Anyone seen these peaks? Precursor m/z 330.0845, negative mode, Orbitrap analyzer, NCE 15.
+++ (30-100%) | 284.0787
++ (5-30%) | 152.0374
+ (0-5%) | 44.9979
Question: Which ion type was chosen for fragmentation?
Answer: [M+HCOO]-
Question: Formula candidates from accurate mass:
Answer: C13H11N5O3 (+0.4 ppm), C9H16FNO8 (+1.1 ppm), C10H20FNO3S2 (-2.0 ppm), C10H12FN5O4 (-3.6 ppm); 13 CHNOPSFCl formulas within 5 ppm
Question: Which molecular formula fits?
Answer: C10H12FN5O4
Question: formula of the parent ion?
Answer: C11H13FN5O6-
Question: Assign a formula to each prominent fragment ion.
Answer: 284.0787 C10H11FN5O4-; 152.0374 C5H3FN5-
Question: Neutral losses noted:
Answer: CH2O2 (formic acid from the adduct) to 284.0787
Question: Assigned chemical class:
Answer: Purine nucleosides
Question: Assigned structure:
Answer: Nc1nc(F)nc2c1ncn2C1OC(CO)C(O)C1O
Question: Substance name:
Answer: Fludarabine
